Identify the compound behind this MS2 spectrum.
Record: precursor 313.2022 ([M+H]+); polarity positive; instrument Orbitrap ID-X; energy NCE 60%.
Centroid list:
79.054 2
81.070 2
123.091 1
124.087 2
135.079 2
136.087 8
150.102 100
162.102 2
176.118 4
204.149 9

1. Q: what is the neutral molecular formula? C18H24N4O
2. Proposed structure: CCc1cnc(N2CCCC(COc3ccnc(C)c3)C2)nc1
